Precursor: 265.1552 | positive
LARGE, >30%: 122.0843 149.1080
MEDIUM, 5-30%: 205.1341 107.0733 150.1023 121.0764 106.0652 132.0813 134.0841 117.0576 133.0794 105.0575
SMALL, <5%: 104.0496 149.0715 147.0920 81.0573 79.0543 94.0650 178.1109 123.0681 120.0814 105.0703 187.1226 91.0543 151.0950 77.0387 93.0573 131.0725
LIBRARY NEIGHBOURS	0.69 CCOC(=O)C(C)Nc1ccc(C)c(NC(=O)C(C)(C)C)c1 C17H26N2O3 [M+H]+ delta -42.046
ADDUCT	[M+H]+
CANDIDATE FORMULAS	C14H20N2O3 (+2.0 ppm), C9H21ClN6O (+5.2 ppm), C8H21N6O2P (+5.9 ppm); 12 CHNOPSFCl formulas within 10 ppm
FORMULA	C14H20N2O3
NAME	methyl 2-[(2-methyl-3-propanamidophenyl)amino]propanoate
SMILES	CCC(=O)Nc1cccc(NC(C)C(=O)OC)c1C
INSTRUMENT	Bruker timsTOF Pro 2
COLLISION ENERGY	40 eV
CCS	163.4
